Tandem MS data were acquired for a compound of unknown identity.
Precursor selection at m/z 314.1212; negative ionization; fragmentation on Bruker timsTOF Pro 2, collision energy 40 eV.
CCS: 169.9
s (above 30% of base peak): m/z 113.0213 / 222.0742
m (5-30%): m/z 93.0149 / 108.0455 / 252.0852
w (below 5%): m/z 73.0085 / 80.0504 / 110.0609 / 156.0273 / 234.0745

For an [M-H]- ion, the uncharged species has mass 314.1212 + 1.0073 = 315.1285 Da.
Of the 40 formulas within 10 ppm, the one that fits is C15H19F2NO4 (+0.8 ppm, RDBE 6).
Product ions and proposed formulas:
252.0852 C13H12F2NO2-, loss of C2H6O2
234.0745 C13H10F2NO-, loss of C2H8O3
222.0742 C12H10F2NO-, loss of C3H8O3
113.0213 C6H3F2-, loss of C9H15NO4
108.0455 C6H6NO-, loss of C9H12F2O3
93.0149 C6H2F-, loss of C9H16FNO4
Substructures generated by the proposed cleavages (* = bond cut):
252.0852 *C1(CNC(=O)c2cc(F)cc(F)c2)CCOCC1
113.0213 *c1cc(F)cc(F)c1
What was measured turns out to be O=C(NCC1(OCCO)CCOCC1)c1cc(F)cc(F)c1, i.e. C15H19F2NO4.
